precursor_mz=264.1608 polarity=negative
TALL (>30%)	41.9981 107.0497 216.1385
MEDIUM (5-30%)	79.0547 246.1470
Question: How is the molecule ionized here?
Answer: [M-H]-
Question: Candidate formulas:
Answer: C15H23NO3 (+1.1 ppm), C8H23N7OS (-1.5 ppm), C12H24FNO4 (-3.2 ppm), C9H24N5O2P (+5.0 ppm); 6 CHNOPSFCl formulas within 5 ppm
Question: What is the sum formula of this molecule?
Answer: C15H23NO3
Question: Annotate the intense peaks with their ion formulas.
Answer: 216.1385 C14H18NO-; 107.0497 C7H7O-; 79.0547 C6H7-; 41.9981 CNO-
Question: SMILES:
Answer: CC1CCC(NC(=O)C2CC=CCC2C(=O)O)CC1
Question: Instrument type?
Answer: Orbitrap ID-X
Question: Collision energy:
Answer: NCE 60%
